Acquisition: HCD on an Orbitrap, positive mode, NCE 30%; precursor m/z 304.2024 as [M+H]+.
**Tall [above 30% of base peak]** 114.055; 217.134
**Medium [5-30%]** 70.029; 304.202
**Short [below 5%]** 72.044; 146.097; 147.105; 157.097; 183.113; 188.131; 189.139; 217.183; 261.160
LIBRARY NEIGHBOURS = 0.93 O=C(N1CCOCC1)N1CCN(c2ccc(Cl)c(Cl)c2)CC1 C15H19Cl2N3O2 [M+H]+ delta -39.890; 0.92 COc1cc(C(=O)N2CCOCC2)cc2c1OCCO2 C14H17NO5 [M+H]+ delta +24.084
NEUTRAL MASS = 303.1947
CANDIDATE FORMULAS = C10H25N9S (-0.8 ppm), C17H25N3O2 (+1.5 ppm), C14H26FN3O3 (-2.3 ppm), C16H30ClNO2 (-4.6 ppm); 6 CHNOPSFCl formulas within 5 ppm
FORMULA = C17H25N3O2
FRAGMENTS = 217.134 C13H17N2O+; 114.055 C5H8NO2+; 70.029 C3H4NO+
GROUPS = aniline nitrogen, urea, benzene ring, piperazine, morpholine
SMILES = Cc1ccc(N2CCN(C(=O)N3CCOCC3)CC2)c(C)c1
